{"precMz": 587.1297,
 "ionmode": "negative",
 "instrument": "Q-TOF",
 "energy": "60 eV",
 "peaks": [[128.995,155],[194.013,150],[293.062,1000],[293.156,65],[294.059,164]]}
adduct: [2M-H]-
neutral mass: 294.0684
formula: C13H12ClFN4O
